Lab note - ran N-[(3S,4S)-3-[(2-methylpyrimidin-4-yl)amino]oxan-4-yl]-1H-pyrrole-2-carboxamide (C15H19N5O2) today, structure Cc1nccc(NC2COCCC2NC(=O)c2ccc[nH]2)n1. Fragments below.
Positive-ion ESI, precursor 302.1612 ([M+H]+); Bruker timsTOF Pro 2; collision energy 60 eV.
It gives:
strong (>30%): 94.0293 110.0717 122.0718 136.0871
medium (5-30%): 69.0451 70.0661 81.0453 82.0657 83.0499 93.0454 95.0609 100.0764 109.0764 134.0712 162.1032 164.0822 168.1137 192.1133
